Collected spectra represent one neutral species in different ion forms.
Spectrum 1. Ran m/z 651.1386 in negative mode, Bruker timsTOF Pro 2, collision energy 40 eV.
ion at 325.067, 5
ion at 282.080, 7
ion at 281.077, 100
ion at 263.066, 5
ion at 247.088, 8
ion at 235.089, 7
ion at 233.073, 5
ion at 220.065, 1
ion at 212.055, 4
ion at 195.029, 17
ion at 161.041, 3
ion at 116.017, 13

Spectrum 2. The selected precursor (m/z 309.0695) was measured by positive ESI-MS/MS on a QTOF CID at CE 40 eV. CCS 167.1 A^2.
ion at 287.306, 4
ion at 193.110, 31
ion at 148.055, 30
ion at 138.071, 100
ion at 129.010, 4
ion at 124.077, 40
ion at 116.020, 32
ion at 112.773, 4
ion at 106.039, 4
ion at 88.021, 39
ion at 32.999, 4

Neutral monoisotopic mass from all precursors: 326.0729 from 651.1386 as [2M-H]-; 326.0728 from 309.0695 as [M+H-H2O]+.
Q: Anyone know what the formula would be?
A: C14H15FN2O4S
Q: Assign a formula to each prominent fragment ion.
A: from the [M+H-H2O]+ precursor, 148.055 C9H7FN+, 138.071 C8H9FN+, 88.021 C3H6NS+
Q: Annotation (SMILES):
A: CC(NC(=O)CN1CSCC1=O)(C(=O)O)c1ccc(F)cc1
Q: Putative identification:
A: 2-(4-fluorophenyl)-2-[2-(4-oxo-1,3-thiazolidin-3-yl)acetamido]propanoic acid
